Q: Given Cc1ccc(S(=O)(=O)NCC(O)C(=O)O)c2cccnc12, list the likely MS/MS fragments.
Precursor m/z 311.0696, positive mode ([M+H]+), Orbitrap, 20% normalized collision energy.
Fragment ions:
strong (>30%): 311.0697
medium (5-30%): 265.0642
weak (<5%): 235.0535
